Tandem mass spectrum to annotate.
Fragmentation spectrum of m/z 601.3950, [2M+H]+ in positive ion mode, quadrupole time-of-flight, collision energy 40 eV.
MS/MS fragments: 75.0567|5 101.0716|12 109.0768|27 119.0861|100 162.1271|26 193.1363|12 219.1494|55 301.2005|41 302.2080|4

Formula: C17H24N4O
Smiles: Cc1ccc(C(C)N(C)C(=O)NC(C)c2cnn(C)c2)cc1
